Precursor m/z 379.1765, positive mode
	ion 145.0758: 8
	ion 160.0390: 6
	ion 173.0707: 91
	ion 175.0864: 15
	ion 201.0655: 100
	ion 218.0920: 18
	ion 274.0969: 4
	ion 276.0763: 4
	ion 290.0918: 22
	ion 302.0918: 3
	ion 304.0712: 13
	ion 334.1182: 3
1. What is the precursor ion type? [M+H]+
2. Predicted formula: C21H22N4O3
3. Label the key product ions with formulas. 218.0920 C11H12N3O2+, 201.0655 C11H9N2O2+, 173.0707 C10H9N2O+
4. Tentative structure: CCOc1ncc(C)c2c1C(c1ccc(C#N)cc1OC)C(C(N)=O)=C(C)N2
5. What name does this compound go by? Finerenone
6. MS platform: Orbitrap ID-X
7. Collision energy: NCE 60%
